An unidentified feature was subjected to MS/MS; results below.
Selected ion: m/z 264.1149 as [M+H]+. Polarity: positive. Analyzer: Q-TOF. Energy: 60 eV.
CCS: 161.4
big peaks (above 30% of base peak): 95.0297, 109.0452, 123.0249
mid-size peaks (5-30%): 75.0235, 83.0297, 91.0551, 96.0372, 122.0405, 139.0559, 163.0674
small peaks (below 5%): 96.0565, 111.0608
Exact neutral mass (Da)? 263.1070
Determine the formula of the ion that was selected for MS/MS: C13H15FN3O2+
Fragment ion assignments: 139.0559 C8H8FO+, 123.0249 C7H4FO+, 122.0405 C7H5FN+, 111.0608 C7H8F+, 109.0452 C7H6F+, 96.0372 C6H5F+, 95.0297 C6H4F+, 75.0235 C6H3+
Propose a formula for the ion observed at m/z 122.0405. C7H5FN+
Lost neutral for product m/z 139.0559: C5H7N3O
What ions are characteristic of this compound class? 109.0452 = fluorobenzyl
What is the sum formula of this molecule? C13H14FN3O2
In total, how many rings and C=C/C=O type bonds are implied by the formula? 8
Which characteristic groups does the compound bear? ester, methoxy, aniline nitrogen, benzene ring, pyrazole, aryl fluoride
SMILES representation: COC(=O)C(Nc1cnn(C)c1)c1ccc(F)cc1
Identity: methyl 2-(4-fluorophenyl)-2-[(1-methyl-1H-pyrazol-4-yl)amino]acetate
